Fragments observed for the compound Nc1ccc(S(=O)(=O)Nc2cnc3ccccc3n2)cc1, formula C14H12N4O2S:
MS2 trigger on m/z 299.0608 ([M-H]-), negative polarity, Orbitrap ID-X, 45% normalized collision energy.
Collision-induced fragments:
117.0452 <0.36> 142.0405 <0.34>[C8H4N3-] 143.0483 <0.23>[C8H5N3-] 144.0561 <1.00>[C8H6N3-] 208.0870 <0.21> 233.0822 <0.20> 235.0981 <0.16> 299.0594 <0.68>[C14H11N4O2S-]
